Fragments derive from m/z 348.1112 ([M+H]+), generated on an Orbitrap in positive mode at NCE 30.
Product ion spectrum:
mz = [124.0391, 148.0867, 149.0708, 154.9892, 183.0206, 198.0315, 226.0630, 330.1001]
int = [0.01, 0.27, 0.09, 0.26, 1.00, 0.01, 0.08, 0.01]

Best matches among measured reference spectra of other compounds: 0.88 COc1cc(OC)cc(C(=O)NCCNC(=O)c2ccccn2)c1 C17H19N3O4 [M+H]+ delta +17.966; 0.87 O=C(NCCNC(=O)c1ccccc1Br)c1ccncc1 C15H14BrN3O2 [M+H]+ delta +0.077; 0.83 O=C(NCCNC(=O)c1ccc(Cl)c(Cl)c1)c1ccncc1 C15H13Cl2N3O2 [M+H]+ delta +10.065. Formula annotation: C17H18ClN3O3. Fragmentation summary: 226.0630 C11H13ClNO2+, 183.0206 C9H8ClO2+, 154.9892 C7H4ClO2+, 149.0708 C8H9N2O+, 148.0867 C8H10N3+. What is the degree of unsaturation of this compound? 10. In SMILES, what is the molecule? CCOc1ccc(C(=O)NCCNC(=O)c2ccccn2)cc1Cl.
